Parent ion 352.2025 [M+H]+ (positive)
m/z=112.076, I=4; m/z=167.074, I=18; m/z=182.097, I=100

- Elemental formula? C21H25N3O2
- Identify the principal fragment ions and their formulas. 182.097 C13H12N+; 167.074 C12H9N+; 112.076 C6H10NO+
- Which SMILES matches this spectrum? CC(=O)N1CCC(C(=O)NC(C)c2ccc(-c3cccnc3)cc2)CC1
- Instrument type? Bruker timsTOF Pro 2
- Collision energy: 40 eV
- CCS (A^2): 180.7
